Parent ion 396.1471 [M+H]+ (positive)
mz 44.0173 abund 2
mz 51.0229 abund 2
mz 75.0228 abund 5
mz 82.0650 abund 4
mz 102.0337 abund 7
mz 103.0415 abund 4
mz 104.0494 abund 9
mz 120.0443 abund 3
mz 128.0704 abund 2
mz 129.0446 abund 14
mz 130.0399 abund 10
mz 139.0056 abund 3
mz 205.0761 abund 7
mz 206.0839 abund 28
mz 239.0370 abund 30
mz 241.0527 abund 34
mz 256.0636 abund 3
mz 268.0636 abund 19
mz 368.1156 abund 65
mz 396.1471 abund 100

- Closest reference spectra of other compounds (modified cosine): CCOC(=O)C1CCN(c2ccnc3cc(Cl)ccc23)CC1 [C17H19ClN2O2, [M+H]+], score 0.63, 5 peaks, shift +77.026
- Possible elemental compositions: C17H27F2NO3S2 (-0.6 ppm), C22H22ClN3O2 (-0.6 ppm), C15H22ClN9S (-2.3 ppm), C17H25ClF3N3S (-2.9 ppm); 60 CHNOPSFCl formulas within 5 ppm
- Based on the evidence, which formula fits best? C22H22ClN3O2
- Any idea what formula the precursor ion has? C22H23ClN3O2+
- Assigned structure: CCOC(=O)C1CCN(c2nc(-c3ccc(Cl)cc3)nc3ccccc23)CC1
- Name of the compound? ethyl 1-[2-(4-chlorophenyl)quinazolin-4-yl]piperidine-4-carboxylate
- MS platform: Orbitrap ID-X, MSn scans merged into one pseudo-MS2
- Which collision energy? merged NCE 20/40/60
